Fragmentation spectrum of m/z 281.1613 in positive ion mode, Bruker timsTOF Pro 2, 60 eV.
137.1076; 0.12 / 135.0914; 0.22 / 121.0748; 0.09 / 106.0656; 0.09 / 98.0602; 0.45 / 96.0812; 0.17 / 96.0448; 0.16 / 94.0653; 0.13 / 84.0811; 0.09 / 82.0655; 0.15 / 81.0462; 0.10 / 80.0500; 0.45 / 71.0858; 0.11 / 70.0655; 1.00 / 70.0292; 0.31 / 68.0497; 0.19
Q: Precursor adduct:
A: [M+H]+
Q: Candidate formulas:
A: C13H20N4O3 (+1.7 ppm), C8H21ClN8O (+4.8 ppm), C12H24O7 (+6.5 ppm), C13H20F4N2 (-8.0 ppm), C13H23ClF2N2 (+8.0 ppm); 11 CHNOPSFCl formulas within 10 ppm
Q: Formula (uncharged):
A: C13H20N4O3
Q: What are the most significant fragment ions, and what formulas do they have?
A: 98.0602 C5H8NO+, 96.0448 C5H6NO+, 82.0655 C5H8N+, 80.0500 C5H6N+, 71.0858 C5H11+, 70.0655 C4H8N+, 70.0292 C3H4NO+, 68.0497 C4H6N+
Q: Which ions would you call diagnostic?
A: 70.0655 = pyrrolinium (proline/pyrrolidine immonium)
Q: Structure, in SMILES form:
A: C(C)(C)CCn1cc(C(=O)N2CCCC2C(=O)O)nn1
